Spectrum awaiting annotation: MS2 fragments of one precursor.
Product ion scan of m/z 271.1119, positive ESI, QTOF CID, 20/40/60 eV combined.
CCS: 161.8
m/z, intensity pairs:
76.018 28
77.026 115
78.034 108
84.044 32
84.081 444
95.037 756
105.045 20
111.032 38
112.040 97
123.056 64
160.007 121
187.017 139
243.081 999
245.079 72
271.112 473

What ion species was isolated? [M+H]+. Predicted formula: C12H18N2O3S. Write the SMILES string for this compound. C=C(C)CN(C)S(=O)(=O)c1ccc(OCC)nc1.
